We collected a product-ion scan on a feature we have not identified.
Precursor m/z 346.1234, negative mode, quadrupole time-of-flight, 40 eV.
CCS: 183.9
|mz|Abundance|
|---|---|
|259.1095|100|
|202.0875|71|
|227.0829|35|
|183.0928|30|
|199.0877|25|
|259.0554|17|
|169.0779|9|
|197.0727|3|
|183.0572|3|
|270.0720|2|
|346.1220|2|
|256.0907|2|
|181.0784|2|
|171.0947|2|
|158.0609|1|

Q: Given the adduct [M-H]-, what is the neutral mass? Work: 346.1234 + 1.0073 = 347.1307 Da.
formula_candidates=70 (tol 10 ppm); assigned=C17H21N3O3S; error=+0.9 ppm; rdbe=9
Explained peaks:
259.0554 C13H11N2O2S-, loss of C4H9NO
202.0875 C12H12NO2-, loss of C5H8N2OS
Rough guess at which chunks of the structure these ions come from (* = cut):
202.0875 *NC(=O)C1(c2ccccc2*)CCOCC1
It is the C17H21N3O3S compound drawn as CCc1nnc(NC(=O)C2(c3ccccc3OC)CCOCC2)s1.
